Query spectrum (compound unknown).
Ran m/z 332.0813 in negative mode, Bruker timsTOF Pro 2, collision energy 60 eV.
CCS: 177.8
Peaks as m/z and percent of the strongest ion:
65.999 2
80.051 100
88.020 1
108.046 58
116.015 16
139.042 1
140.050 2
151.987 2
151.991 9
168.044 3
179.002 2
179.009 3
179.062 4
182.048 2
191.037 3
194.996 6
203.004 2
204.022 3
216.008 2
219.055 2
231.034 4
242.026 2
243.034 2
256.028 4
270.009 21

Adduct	[M-H]-
Formula	C16H16ClN3O3
Smiles	CCNC(=O)c1cc(Cl)ccc1NC(=O)c1ccn(C)c(=O)c1
Name	N-[4-chloro-2-(ethylcarbamoyl)phenyl]-1-methyl-2-oxo-1,2-dihydropyridine-4-carboxamide
